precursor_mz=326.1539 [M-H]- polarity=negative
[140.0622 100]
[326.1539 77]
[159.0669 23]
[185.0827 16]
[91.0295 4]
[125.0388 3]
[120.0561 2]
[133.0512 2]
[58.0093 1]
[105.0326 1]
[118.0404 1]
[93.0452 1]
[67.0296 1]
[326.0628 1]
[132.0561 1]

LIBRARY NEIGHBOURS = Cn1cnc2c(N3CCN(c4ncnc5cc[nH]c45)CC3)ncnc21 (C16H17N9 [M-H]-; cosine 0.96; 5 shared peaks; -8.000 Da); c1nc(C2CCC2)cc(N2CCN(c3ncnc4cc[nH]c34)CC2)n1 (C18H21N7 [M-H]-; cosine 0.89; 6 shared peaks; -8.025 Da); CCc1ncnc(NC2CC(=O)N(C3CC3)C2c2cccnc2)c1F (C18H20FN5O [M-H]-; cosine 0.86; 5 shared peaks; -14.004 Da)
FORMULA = C16H18FN7
PRECURSOR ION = C16H17FN7-
RDBE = 11
SMILES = CCc1ncnc(N2CCN(c3ncnc4cc[nH]c34)CC2)c1F
INSTRUMENT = Orbitrap ID-X
COLLISION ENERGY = stepped or merged NCE 20/45/60
